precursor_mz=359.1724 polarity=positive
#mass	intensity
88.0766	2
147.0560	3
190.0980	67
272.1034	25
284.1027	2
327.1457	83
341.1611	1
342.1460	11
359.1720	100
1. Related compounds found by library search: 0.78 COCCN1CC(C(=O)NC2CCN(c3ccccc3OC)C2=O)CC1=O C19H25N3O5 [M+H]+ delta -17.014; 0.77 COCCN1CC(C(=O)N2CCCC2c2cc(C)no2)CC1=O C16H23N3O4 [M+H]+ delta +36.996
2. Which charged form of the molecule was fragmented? [M+H]+
3. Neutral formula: C18H22N4O4
4. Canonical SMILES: COCCN1CC(C(=O)N(C)Cc2nc3ccccc3c(=O)[nH]2)CC1=O
5. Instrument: Bruker timsTOF Pro 2
6. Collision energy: 20 eV
7. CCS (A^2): 180.1
